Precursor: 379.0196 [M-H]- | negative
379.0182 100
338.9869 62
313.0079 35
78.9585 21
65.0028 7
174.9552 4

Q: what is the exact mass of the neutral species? 380.0273. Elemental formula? C18H13BrN4O. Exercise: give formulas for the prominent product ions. 313.0079 C14H10BrN4-, 65.0028 C4HO-. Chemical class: Benzodiazines. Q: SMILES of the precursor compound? N(C(=O)C#CC)c1ccc2ncnc(Nc3cccc(Br)c3)c2c1. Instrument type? Orbitrap ID-X. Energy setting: 20% (normalized).
